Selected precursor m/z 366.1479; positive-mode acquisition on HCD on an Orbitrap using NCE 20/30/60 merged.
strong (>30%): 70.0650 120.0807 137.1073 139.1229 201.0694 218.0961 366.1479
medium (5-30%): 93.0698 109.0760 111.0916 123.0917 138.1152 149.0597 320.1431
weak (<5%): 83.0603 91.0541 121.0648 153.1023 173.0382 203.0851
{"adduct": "[M+H]+", "neutral_mass": "365.1409", "precursor_ion": "C17H24N3O4S+", "fragments": "201.0694 C8H13N2O2S+; 137.1073 C8H13N2+; 120.0807 C8H10N+", "formula": "C17H23N3O4S", "rdbe": "8", "groups": "carboxylic acid, sulfonamide, benzene ring, pyrazole", "smiles": "CCc1nn(C)c(CC)c1S(=O)(=O)NC(C(=O)O)c1cccc(C)c1"}
